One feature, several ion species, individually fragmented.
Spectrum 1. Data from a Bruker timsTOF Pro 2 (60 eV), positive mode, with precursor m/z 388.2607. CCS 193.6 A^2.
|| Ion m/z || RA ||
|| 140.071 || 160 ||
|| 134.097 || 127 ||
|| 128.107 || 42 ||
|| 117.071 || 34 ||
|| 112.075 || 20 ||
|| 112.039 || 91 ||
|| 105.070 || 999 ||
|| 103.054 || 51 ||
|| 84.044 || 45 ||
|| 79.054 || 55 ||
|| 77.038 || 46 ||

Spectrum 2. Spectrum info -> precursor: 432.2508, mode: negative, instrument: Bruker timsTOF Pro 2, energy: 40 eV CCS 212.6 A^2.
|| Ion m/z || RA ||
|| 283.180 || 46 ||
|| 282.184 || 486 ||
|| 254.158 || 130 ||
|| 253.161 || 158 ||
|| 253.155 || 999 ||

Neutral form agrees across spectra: 387.2534 from 388.2607 as [M+H]+, 387.2526 from 432.2508 as [M+HCOO]-.
{"formula": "C22H33N3O3", "fragments": "from the [M+HCOO]- precursor, 283.180 C18H23N2O-; 282.184 C14H24N3O3-; 253.155 C13H21N2O3-", "smiles": "C1(C)CN(CCCNC(=O)C2CC(=O)N(CCc3ccccc3)C2)CC(C)O1"}
